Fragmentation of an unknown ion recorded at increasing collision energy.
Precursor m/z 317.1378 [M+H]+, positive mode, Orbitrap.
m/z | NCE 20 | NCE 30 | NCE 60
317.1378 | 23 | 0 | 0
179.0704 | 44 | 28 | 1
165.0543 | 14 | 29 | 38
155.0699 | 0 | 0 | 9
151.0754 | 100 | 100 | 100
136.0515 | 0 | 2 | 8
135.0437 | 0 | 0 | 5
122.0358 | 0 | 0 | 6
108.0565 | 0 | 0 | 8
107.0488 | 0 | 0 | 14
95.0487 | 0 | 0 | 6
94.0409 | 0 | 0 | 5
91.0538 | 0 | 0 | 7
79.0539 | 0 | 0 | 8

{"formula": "C18H20O5", "class": "Phenylpropanoids and polyketides / Stilbenes", "smiles": "COc1ccc(CC(=O)c2ccc(OC)c(OC)c2)cc1OC"}
